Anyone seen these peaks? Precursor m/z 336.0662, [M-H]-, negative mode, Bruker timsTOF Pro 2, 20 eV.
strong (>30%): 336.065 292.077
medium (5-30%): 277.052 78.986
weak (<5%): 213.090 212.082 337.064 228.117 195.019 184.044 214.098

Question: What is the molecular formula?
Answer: C14H15N3O5S
Question: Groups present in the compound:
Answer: carboxylic acid; amide; pyridine; pyrrolidine; imidazole
Question: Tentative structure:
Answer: CS(=O)(=O)c1nc(C(=O)N2CCCC2C(=O)O)c2ccccn12
